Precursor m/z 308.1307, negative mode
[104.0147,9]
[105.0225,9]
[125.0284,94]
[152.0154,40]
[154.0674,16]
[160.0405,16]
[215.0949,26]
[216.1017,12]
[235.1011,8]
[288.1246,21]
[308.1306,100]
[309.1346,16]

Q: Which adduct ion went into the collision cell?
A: [M-H]-
Q: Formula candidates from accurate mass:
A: C16H20FNO4 (+1.1 ppm), C9H20FN7O2S (-1.1 ppm), C13H21F2NO5 (-2.6 ppm), C14H25F2NS2 (-5.4 ppm), C16H21ClFN3 (-9.1 ppm); 31 CHNOPSFCl formulas within 10 ppm
Q: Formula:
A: C16H20FNO4
Q: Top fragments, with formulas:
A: 288.1246 C16H18NO4-, 215.0949 C13H13NO2-, 154.0674 C8H9FNO-, 152.0154 C7H3FNO2-, 125.0284 C6H4FNO-
Q: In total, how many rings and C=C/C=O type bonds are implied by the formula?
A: 7
Q: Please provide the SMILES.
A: CCOc1ccc(NC(=O)C2CCCC(C(=O)O)C2)c(F)c1
Q: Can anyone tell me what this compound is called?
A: 3-[(4-ethoxy-2-fluorophenyl)carbamoyl]cyclohexane-1-carboxylic acid
Q: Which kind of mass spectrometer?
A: Bruker timsTOF Pro 2
Q: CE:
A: stepped 20/40/60 eV
Q: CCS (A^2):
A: 178.1
